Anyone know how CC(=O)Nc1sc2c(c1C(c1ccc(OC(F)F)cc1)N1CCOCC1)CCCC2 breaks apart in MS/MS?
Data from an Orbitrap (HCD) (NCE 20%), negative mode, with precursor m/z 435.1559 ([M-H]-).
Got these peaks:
Large: 435.1544 [C22H25F2N2O3S-]. Medium: 349.0932. Small: 41.9980 [CNO-] 213.0328 214.0351.
